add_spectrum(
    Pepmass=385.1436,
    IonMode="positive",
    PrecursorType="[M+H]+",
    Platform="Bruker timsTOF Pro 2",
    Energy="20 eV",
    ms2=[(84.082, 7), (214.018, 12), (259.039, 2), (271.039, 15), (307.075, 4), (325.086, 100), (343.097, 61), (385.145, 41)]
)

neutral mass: 384.1355
precursor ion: C17H25N2O6S+
formula: C17H24N2O6S
groups: carboxylic acid, amide, sulfonamide, benzene ring, piperidine
smiles: C1CN(C(=O)CNS(=O)(=O)c2ccc(C(=O)O)cc2)CCC1OC(C)C
